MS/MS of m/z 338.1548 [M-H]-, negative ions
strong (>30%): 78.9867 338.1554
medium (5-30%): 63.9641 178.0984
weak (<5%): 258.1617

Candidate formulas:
C16H25N3O3S (+1.2 ppm), C14H27FNO5P (+2.9 ppm), C17H18FN7 (+3.8 ppm), C14H22FN7S (-6.1 ppm); 40 CHNOPSFCl formulas within 10 ppm
What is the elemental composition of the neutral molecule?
C16H25N3O3S
Formula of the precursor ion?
C16H24N3O3S-
Write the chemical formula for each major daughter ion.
178.0984 C9H12N3O-; 78.9867 CH3O2S-; 63.9641 O2S-
Candidate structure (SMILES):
CC(C)Nc1ccc(C(=O)NC2CCCCC2S(C)(=O)=O)cn1
Instrument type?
Bruker timsTOF Pro 2
Collision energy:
stepped 20/40/60 eV
CCS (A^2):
189.2
